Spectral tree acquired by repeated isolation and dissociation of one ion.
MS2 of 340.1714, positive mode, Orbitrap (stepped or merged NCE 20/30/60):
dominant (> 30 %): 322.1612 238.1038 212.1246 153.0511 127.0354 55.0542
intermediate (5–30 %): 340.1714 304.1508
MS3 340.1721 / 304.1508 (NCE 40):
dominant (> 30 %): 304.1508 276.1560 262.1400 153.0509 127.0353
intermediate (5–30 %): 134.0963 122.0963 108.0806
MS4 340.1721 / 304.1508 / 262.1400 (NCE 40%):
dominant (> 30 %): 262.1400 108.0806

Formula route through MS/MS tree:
C18H24F2NO3+, minus H4O2 gives C18H20F2NO+, minus C2H2O gives C16H18F2N+
- Ion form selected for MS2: [M+H]+
- Formula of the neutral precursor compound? C18H23F2NO3
- SMILES: O=C(C(O)C1(O)CCC1)N1CCC(Cc2cc(F)ccc2F)CC1
